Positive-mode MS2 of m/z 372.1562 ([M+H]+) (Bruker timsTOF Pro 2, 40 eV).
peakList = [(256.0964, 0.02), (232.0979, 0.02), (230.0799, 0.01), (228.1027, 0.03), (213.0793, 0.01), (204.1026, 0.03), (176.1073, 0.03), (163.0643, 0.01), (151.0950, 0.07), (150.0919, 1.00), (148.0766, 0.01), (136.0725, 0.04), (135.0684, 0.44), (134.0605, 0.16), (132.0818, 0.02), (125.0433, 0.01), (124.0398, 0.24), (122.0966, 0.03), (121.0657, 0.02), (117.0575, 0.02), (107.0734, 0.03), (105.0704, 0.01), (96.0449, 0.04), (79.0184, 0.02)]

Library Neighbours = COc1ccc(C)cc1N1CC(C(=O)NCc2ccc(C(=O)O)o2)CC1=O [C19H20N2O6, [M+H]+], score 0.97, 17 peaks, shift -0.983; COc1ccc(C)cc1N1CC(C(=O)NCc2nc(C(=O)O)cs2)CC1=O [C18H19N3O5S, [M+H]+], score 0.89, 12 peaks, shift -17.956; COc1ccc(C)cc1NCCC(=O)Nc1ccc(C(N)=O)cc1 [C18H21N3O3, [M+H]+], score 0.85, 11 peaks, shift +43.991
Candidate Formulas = C14H24F3N3O3S (-0.3 ppm), C19H21N3O5 (+2.2 ppm), C10H20F3N9OS (+6.9 ppm), C15H22F5N3S (+9.3 ppm); 81 CHNOPSFCl formulas within 10 ppm
Formula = C19H21N3O5
Smiles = COc1ccc(C)cc1N1CC(C(=O)NCc2ccc(C(N)=O)o2)CC1=O
